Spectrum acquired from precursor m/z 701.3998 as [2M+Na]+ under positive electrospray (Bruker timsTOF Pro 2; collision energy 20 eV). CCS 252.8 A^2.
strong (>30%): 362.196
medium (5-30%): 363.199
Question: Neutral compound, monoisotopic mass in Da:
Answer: 339.2059
Question: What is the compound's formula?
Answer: C19H25N5O
